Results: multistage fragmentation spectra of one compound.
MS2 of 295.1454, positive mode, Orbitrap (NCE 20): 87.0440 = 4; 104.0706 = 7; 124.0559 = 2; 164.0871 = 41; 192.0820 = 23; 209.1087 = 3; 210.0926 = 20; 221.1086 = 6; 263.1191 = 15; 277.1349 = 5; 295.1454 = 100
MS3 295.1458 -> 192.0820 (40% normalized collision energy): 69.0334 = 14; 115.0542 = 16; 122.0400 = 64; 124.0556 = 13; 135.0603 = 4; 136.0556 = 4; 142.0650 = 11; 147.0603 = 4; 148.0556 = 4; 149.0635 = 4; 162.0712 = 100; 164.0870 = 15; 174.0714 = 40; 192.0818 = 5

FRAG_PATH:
C15H20FN2O3+ -(C4H9NO2)-> C11H11FNO+
- By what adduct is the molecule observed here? [M+H]+
- Top-ranked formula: C15H19FN2O3
- Give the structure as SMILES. COC(=O)CCNC(=O)C1CCN(c2ccccc2F)C1
